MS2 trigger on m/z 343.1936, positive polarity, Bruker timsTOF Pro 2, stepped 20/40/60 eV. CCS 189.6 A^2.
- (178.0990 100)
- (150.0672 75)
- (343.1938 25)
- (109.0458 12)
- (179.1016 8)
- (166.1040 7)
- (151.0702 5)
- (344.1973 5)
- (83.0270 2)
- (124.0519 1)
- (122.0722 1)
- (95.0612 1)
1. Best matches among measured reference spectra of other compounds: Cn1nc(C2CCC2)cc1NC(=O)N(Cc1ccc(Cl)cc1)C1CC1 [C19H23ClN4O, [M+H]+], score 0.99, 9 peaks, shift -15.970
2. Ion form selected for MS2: [M+H]+
3. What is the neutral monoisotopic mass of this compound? 342.1856
4. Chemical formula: C19H23FN4O
5. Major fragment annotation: 178.0990 C9H12N3O+; 150.0672 C7H8N3O+; 109.0458 C7H6F+
6. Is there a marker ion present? 109.0458 = fluorobenzyl
7. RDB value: 10
8. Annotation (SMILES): Cn1nc(C2CCC2)cc1NC(=O)N(Cc1ccc(F)cc1)C1CC1
9. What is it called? 3-(3-cyclobutyl-1-methyl-1H-pyrazol-5-yl)-1-cyclopropyl-1-[(4-fluorophenyl)methyl]urea
